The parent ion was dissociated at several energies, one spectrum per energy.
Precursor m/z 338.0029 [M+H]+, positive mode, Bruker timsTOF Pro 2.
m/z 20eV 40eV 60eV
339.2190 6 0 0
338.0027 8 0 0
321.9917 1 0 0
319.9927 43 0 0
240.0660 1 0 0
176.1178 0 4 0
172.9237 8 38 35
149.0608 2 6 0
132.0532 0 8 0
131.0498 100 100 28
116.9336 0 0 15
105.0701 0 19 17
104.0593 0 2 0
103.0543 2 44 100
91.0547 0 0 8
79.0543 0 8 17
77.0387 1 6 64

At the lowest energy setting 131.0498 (C9H7O+) is the base peak; at the highest, 103.0543 (C8H7+) is.
Fragments: 319.9927 C14H11BrNO3+; 172.9237 C5H2BrO2+; 131.0498 C9H7O+; 116.9336 C3H2Br+; 105.0701 C8H9+; 103.0543 C8H7+; 79.0543 C6H7+; 77.0387 C6H5+
Formula: C14H12BrNO4
Smiles: O=C(O)c1ccc(CCNC(=O)c2ccc(Br)o2)cc1
